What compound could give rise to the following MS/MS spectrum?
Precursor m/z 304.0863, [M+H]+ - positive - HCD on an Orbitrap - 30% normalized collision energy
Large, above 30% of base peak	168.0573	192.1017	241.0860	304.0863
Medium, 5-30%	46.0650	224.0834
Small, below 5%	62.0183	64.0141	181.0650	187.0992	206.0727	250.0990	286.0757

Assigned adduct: [M+H]+. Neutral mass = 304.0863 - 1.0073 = 303.0790 Da.
Formula: C14H19Cl2NO2, -0.9 ppm, RDBE 5 (one of 24 candidates at 5 ppm).
Fragments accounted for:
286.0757 C14H18Cl2NO+, loss of water (H2O)
241.0860 C12H16ClNO2+, loss of C2H4Cl
224.0834 C12H15ClNO+, loss of C2H5ClO
192.1017 C11H14NO2+, loss of C3H6Cl2
168.0573 C9H11ClN+, loss of C5H9ClO2
Give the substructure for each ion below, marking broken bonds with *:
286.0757 *C(=O)CCCc1ccc(N(CCCl)CCCl)cc1
Answer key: chlorambucil (C14H19Cl2NO2); SMILES O=C(O)CCCc1ccc(N(CCCl)CCCl)cc1
